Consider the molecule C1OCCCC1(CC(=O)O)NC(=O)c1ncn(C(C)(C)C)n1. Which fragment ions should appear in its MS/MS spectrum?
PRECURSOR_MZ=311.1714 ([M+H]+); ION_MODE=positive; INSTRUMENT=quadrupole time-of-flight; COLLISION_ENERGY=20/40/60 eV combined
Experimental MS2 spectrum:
{"data": [[70.0408, 0.04, "C2H4N3+"], [79.0550, 0.06, "C6H7+"], [83.0134, 0.07, "C4H3O2+"], [83.0497, 0.04, "C5H7O+"], [96.0199, 0.47, "C3H2N3O+"], [97.0655, 0.15, "C6H9O+"], [113.0462, 0.57, "C3H5N4O+"], [125.0601, 0.13, "C7H9O2+"], [143.0714, 0.09, "C7H11O3+"], [169.1088, 0.04, "C7H13N4O+"], [177.0779, 0.04, "C8H9N4O+"], [195.0883, 0.18, "C8H11N4O2+"], [237.0989, 0.70, "C10H13N4O3+"], [255.1090, 1.00, "C10H15N4O4+"], [293.1617, 0.09, "C14H21N4O3+"], [311.1718, 0.28, "C14H23N4O4+"]]}
CCS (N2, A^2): 175.4
